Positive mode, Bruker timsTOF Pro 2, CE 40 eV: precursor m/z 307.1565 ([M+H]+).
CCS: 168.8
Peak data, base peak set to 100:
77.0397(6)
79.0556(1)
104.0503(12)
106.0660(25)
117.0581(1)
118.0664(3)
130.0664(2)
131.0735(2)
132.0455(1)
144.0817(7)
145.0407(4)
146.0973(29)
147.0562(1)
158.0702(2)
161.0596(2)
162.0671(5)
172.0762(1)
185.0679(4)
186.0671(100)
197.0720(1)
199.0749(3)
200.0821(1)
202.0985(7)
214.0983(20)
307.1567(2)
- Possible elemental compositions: C12H23ClF4N2 (+2.1 ppm), C18H18N4O (+3.8 ppm), C13H24FN2O3P (-5.3 ppm), C15H28ClO2P (-7.6 ppm), C16H28Cl2O (-8.2 ppm); 27 CHNOPSFCl formulas within 10 ppm
- Molecular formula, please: C18H18N4O
- Which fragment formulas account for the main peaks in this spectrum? 214.0983 C12H12N3O+; 186.0671 C10H8N3O+; 146.0973 C10H12N+; 106.0660 C7H8N+; 104.0503 C7H6N+
- What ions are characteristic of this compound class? 77.0397 = phenyl
- Does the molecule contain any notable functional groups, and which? aniline nitrogen, benzene ring, pyrrolidine, pyrimidine
- Structure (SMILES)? O=c1[nH]c(NC2CCN(c3ccccc3)C2)nc2ccccc12
